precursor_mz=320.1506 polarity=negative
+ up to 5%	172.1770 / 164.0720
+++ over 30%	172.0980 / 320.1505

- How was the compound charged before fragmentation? [M-H]-
- If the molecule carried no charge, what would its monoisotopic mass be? 321.1576
- MolecularFormula: C17H23NO5
- Product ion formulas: 172.0980 C8H14NO3-
- Functional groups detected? carboxylic acid, amide, methoxy, benzene ring
- Write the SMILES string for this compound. COc1ccccc1CC(=O)NCC(C(=O)O)C1CCOCC1
- MS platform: Bruker timsTOF Pro 2
- Energy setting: 20 eV
- CCS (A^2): 175.2
